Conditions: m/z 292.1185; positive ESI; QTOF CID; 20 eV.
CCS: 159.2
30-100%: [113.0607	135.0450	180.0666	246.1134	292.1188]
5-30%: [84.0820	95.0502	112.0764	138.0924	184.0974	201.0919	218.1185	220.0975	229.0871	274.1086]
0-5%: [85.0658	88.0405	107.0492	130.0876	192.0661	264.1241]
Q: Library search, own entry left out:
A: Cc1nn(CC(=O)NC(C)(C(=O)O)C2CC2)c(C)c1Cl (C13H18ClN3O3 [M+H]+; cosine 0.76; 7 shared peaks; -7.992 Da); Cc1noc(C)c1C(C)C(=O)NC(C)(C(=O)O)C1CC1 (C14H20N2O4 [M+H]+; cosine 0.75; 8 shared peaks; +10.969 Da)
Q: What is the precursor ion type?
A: [M+H]+
Q: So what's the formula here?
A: C15H17NO5
Q: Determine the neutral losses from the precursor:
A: CH2O2 (formic acid (or H2O + CO)) to 246.1134
Q: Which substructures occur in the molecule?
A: carboxylic acid, amide, benzene ring
Q: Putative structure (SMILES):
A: CC(NC(=O)C1COc2ccccc2O1)(C(=O)O)C1CC1
